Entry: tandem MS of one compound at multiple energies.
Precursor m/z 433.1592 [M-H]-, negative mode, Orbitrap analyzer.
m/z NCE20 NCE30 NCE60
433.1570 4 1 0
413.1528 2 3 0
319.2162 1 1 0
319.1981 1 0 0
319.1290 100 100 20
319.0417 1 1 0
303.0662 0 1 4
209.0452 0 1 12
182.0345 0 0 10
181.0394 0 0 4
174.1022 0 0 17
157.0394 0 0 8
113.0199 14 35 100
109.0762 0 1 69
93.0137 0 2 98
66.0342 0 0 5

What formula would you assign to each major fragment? 209.0452 C11H5N4O-, 113.0199 C6H3F2-, 109.0762 C6H9N2-, 93.0137 C6H2F-. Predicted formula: C23H20F2N6O. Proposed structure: Cc1nn(-c2ccc(Nc3ccc(NC(=O)c4c(F)cccc4F)cc3)nn2)c(C)c1C.
